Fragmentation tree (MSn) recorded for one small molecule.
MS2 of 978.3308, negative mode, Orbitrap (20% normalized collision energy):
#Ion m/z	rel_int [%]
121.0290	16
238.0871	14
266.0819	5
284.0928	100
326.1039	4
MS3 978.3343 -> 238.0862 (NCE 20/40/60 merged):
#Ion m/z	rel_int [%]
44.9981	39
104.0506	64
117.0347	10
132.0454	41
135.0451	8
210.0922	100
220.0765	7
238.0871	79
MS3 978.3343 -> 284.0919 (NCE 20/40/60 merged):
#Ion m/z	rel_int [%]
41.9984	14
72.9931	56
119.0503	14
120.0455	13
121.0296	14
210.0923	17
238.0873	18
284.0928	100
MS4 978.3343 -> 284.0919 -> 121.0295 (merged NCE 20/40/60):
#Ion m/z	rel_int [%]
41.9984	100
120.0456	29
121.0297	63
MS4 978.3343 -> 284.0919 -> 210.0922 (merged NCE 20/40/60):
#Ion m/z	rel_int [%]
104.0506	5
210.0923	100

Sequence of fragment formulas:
C50H57ClNO17- -(C34H43ClO13)-> C16H14NO4- -(C9H9NO2)-> C7H5O2-
C50H57ClNO17- -(C34H43ClO13)-> C16H14NO4- -(C2H2O3)-> C14H12NO-
Which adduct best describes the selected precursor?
[M+Cl]-
What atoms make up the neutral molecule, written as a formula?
C50H57NO17
Give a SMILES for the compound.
CC(=O)OC12COC1CC(OC1OCC(O)C(O)C1O)C1(C)C(=O)C(O)C3=C(C)C(OC(=O)C(O)C(NC(=O)c4ccccc4)c4ccccc4)CC(O)(C(OC(=O)c4ccccc4)C21)C3(C)C
Exam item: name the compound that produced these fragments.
10-Deacetyl-7-xylosyl Paclitaxel
